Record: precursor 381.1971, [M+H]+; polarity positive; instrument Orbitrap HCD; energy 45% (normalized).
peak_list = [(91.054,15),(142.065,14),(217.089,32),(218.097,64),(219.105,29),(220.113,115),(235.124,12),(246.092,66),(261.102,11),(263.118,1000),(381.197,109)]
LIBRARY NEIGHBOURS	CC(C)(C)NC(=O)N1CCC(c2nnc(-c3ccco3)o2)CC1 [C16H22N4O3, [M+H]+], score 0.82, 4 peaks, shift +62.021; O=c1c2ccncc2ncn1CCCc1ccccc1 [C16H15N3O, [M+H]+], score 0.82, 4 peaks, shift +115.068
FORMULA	C26H24N2O
FRAGMENTS	263.118 C17H15N2O+, 246.092 C17H12NO+, 220.113 C16H14N+
CLASS	Phenylquinolines
SMILES	CCC(NC(=O)c1c(C)c(-c2ccccc2)nc2ccccc12)c1ccccc1
